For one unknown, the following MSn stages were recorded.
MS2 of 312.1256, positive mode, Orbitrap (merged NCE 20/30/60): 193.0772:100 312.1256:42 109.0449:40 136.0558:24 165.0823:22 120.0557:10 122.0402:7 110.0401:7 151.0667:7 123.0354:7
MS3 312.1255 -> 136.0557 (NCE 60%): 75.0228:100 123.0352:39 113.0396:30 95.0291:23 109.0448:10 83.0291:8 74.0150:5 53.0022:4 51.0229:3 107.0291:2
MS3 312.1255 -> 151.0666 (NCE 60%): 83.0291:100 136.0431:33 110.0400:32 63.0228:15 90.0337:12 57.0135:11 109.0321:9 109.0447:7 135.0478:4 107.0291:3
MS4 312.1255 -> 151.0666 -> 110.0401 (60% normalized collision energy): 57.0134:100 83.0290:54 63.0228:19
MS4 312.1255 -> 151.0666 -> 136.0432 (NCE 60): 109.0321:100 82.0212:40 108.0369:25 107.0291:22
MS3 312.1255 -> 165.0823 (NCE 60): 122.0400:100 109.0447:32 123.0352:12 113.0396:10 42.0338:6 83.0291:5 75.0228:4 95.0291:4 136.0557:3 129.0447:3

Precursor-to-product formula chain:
C16H15FN5O+ -(C8H8N4O)-> C8H7FN+
C16H15FN5O+ -(C8H7N3O)-> C8H8FN2+ -(C2H3N)-> C6H5FN+
C16H15FN5O+ -(C8H7N3O)-> C8H8FN2+ -(CH3)-> C7H5FN2+
C16H15FN5O+ -(C7H5N3O)-> C9H10FN2+
Identify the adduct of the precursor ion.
[M+H]+
Formula:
C16H14FN5O
Can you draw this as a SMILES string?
CC(=NNC(=O)Cn1nc2ccccc2n1)c1ccc(F)cc1
